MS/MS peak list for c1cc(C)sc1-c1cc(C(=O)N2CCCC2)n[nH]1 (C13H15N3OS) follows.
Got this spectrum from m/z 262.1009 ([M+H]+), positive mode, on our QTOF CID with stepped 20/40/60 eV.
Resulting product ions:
91.054 / 16%; 109.011 / 17%; 111.027 / 16%; 134.019 / 9%; 135.026 / 21%; 136.022 / 43%; 191.028 / 100% <C9H7N2OS+>; 262.101 / 61% <C13H16N3OS+>
CCS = 159.0
